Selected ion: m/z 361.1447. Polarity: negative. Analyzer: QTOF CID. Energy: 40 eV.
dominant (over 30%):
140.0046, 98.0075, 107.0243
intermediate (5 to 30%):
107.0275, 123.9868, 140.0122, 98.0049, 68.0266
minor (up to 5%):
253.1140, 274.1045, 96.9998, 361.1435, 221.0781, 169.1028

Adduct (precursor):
[M-H]-
Neutral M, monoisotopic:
362.1525
What's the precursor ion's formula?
C16H21N6O2S-
Which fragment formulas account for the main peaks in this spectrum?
274.1045 C14H16N3OS-; 123.9868 C5H2NOS-; 98.0075 C4H4NS-; 68.0266 C2H2N3-
Fragment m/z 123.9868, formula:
C5H2NOS-
From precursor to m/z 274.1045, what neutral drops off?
C2H5N3O
What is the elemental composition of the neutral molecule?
C16H22N6O2S
Anyone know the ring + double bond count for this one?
9
List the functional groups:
amide, tertiary amine, piperidine, thiophene
Canonical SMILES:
CC(C(=O)Nc1sccc1C(N)=O)N1CCC(Cn2ccnn2)CC1
Identified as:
2-(2-{4-[(1H-1,2,3-triazol-1-yl)methyl]piperidin-1-yl}propanamido)thiophene-3-carboxamide
